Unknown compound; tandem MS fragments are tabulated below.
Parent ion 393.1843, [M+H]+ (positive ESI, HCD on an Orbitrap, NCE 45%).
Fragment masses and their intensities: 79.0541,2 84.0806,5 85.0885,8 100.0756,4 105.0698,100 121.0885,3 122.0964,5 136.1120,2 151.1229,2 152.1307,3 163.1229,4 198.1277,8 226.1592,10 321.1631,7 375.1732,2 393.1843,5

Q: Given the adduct [M+H]+, what is the neutral mass? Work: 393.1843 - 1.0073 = 392.1770 Da.
Of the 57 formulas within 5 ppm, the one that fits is C20H28N2O4S (+0.1 ppm, RDBE 8).
MS2 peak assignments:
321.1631 C17H25N2O2S+, loss of C3H4O2
163.1229 C10H15N2+, loss of C10H14O4S
122.0964 C8H12N+, loss of C12H17NO4S
105.0698 C8H9+, loss of C12H20N2O4S
100.0756 C5H10NO+, loss of C15H19NO3S; methylene-morpholinium
85.0885 C5H11N+, loss of C15H18NO4S
84.0806 C5H10N+, loss of C15H19NO4S; tetrahydropyridinium (piperidine type)
Identified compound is 4',6'-dimethyl-8-(2-phenylethanesulfonyl)-8-azaspiro[bicyclo[3.2.1]octane-3,2'-morpholin]-5'-one; C20H28N2O4S; c1cccc(CCS(=O)(=O)N2C3CCC2CC2(C3)CN(C)C(=O)C(C)O2)c1
